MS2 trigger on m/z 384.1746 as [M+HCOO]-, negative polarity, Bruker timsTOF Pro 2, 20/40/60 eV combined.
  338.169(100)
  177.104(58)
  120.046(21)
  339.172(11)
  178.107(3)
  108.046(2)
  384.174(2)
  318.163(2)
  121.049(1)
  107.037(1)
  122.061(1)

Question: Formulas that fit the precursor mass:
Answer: C17H23F2N3O2 (+1.7 ppm), C17H26FN3OS (-4.9 ppm), C11H26ClN7O3 (-6.4 ppm); 32 CHNOPSFCl formulas within 10 ppm
Question: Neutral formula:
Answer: C17H23F2N3O2
Question: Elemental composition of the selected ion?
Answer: C18H24F2N3O4-
Question: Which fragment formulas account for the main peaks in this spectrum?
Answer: 338.169 C17H22F2N3O2-, 177.104 C10H13N2O-, 120.046 C7H6NO-
Question: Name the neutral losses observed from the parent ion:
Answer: CH2O2 (formic acid from the adduct) to 338.169
Question: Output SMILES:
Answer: O=C(NC1CCCC(F)(F)C1)N1CCN(c2cccc(O)c2)CC1
